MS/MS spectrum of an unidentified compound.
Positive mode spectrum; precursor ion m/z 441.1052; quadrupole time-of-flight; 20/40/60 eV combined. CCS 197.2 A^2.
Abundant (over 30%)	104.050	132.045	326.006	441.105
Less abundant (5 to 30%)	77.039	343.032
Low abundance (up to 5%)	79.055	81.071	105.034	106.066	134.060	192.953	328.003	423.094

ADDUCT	[M+H]+
FORMULA	C20H22ClFN2O4S
SMILES	O=C(NCC1CCCCO1)c1ccc(CNS(=O)(=O)c2ccc(F)c(Cl)c2)cc1
